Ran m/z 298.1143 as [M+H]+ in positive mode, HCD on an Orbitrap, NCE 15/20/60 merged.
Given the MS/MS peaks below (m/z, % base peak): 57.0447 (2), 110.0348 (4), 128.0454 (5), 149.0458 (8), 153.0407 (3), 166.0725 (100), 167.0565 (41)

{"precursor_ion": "C11H16N5O5+", "fragments": "167.0565 C6H7N4O2+, 166.0725 C6H8N5O+, 149.0458 C6H5N4O+", "neutral_losses": "C5H8O4 (an anhydropentose) to 166.0725", "formula": "C11H15N5O5", "np_class": "Carbohydrates > Nucleosides", "groups": "alcohol; imidazole; pyrimidine", "name": "N2-methyl-guanosine", "smiles": "CNc1nc(=O)c2ncn(C3OC(CO)C(O)C3O)c2[nH]1"}
